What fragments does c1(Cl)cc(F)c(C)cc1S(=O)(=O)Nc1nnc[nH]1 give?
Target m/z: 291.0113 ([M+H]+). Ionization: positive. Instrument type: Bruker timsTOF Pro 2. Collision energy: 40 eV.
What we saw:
84.0436 | 960; 107.0296 | 167 (C7H4F+); 131.0066 | 128
143.0069 | 1000; 159.0012 | 310; 171.0126 | 185
190.0649 | 561
CCS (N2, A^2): 159.3
